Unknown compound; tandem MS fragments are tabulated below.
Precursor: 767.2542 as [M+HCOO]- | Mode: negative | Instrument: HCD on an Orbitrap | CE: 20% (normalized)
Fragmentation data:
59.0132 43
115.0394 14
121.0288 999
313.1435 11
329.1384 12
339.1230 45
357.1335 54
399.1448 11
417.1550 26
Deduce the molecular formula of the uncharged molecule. C38H42O14
Predicted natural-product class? Terpenoids / Diterpenoids / Jatrophane diterpenoids
Compound: Kansuinine B
What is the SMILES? O(C(C)=O)C12C(=O)C(C)C3OC3C(C)(C)C(=O)C(O)C(OC(=O)c3ccccc3)C(=C)C(OC(=O)c3ccccc3)C1C(OC(C)=O)C(C)(O)C2O
Literature-reported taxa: Euphorbia kansui
